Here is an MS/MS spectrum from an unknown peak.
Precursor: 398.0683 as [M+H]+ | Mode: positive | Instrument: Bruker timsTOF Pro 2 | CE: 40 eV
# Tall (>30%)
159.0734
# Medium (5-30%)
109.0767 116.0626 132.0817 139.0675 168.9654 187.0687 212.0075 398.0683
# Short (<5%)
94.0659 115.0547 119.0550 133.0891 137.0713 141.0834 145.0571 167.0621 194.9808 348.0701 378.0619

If [M+H]+ is correct, the neutral compound is 398.0683 - 1.0073 = 397.0610 Da.
Elemental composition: C17H18BrF2N3O, +2.2 ppm, RDBE 9.
Working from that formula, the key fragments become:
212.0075 C9H11BrN+, loss of C8H8F2N2O
187.0687 C8H9F2N2O+, loss of C9H10BrN
159.0734 C7H9F2N2+, loss of C10H10BrNO
137.0713 C7H9N2O+, loss of C10H10BrF2N
133.0891 C9H11N+, loss of C8H8BrF2N2O
Bond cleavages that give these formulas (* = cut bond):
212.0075 *NC1CC1c1ccccc1Br
187.0687 *C(=O)Cc1c(C)nn(C(F)F)c1C
159.0734 *Cc1c(C)nn(C(F)F)c1C
137.0713 *C(=O)Cc1c(C)nn(*)c1C
Correct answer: Cc1nn(C(F)F)c(C)c1CC(=O)NC1CC1c1ccccc1Br with formula C17H18BrF2N3O
